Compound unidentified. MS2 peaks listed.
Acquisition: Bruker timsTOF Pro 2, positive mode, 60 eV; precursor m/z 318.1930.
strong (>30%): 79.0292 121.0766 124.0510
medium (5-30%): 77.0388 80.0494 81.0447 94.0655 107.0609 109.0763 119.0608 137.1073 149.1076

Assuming [M+H]+, subtracting the adduct gives 318.1930 - 1.0073 = 317.1857 Da for the neutral.
Accurate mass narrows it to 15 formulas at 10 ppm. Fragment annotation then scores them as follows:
C16H23N5O2 +1.7 ppm, 100%
C13H24FN5O3 -1.9 ppm, 97%
C11H24ClN9 +4.4 ppm, 97%
C16H23N5O2 was retained as the molecular formula: +1.7 ppm, RDBE 8, best fragment agreement.
Sub-formulas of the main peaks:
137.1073 C8H13N2+, loss of C8H11N3O2
124.0510 C5H6N3O+, loss of C11H18N2O
121.0766 C7H9N2+, loss of C9H15N3O2
109.0763 C6H9N2+, loss of C10H15N3O2
94.0655 C6H8N+, loss of C10H16N4O2
81.0447 C4H5N2+, loss of C12H19N3O2
79.0292 C4H3N2+, loss of C12H21N3O2
Annotated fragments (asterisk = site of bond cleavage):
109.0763 *C(*)c1ccnn1CC
81.0447 *Cn1nccc1*
Thus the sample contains 6-ethoxy-N-{[(2R,3S)-2-(1-ethyl-1H-pyrazol-5-yl)oxolan-3-yl]methyl}pyrimidin-4-amine (C16H23N5O2), drawn as CCOc1cc(NCC2CCOC2c2ccnn2CC)ncn1.
Note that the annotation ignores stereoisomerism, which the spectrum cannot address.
